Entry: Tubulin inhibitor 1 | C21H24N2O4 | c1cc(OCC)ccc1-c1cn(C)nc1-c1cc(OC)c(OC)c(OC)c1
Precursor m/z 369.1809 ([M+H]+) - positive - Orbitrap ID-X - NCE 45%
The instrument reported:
M 5 to 30% at m/z 307.1453 [C19H19N2O2+]	311.1400 [C18H19N2O3+].
S over 30% at m/z 279.1137 [C17H15N2O2+]	280.1216 [C17H16N2O2+]	293.1295 [C18H17N2O2+]	307.1083 [C18H15N2O3+]	308.1531 [C19H20N2O2+]	321.1241 [C19H17N2O3+]	323.1399 [C19H19N2O3+]	336.1477 [C20H20N2O3+]	339.1348 [C19H19N2O4+]	369.1819 [C21H25N2O4+].
